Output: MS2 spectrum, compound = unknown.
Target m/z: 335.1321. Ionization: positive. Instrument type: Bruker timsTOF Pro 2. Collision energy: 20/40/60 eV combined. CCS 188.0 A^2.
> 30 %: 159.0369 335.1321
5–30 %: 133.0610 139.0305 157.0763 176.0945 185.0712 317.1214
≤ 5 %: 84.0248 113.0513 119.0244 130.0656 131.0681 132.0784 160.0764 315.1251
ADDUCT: [M+H]+
FORMULA: C16H16F2N4O2
SMILES: O=C1CCCc2cc(NC(=O)c3ccnn3CC(F)F)ccc2N1
